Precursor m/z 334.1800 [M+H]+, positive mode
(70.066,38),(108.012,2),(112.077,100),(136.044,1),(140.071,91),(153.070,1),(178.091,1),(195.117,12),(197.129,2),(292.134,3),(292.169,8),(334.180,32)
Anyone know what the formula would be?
C14H27N3O4S
Any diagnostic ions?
70.066 = pyrrolinium (proline/pyrrolidine immonium)
Molecular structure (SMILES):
CC(=O)N1CCCC1C(=O)NCCCN(C(C)C)S(C)(=O)=O
MS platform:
Bruker timsTOF Pro 2
Which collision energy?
stepped 20/40/60 eV
Collision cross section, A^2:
171.6
